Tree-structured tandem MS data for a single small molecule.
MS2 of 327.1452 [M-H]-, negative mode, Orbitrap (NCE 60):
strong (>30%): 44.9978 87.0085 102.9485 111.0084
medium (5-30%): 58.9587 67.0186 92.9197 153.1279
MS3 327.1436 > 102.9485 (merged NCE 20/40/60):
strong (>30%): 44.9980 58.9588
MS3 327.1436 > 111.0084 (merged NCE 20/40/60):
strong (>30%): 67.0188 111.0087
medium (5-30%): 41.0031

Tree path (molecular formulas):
C16H23O7- -(C11H20O4)-> C5H3O3-
Chemical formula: C16H24O7
Putative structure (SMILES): CC1(C)C2CCC1(C)C(OC(=O)CC(O)(CC(=O)O)C(=O)O)C2
